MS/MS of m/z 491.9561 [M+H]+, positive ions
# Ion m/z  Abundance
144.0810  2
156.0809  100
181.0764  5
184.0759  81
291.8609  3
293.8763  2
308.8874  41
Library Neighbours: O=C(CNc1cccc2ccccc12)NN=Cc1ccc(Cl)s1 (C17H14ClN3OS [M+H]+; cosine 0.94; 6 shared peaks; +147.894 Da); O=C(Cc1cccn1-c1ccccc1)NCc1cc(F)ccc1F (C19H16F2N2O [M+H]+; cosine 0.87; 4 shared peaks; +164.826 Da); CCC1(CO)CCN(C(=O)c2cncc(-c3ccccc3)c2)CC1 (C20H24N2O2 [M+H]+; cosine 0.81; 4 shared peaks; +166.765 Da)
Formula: C19H15Br2N3O3
Class: Naphthalenes
Groups: amide, phenol, aniline nitrogen, benzene ring, aryl bromide
Smiles: O=C(CNc1ccc2ccccc2c1)NN=Cc1cc(Br)c(O)c(Br)c1O
Name: Glycine, N-2-naphthalenyl-, 2-[(3,5-dibromo-2,4-dihydroxyphenyl)methylene]hydrazide
Instrument: Orbitrap ID-X
Collision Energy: NCE 20
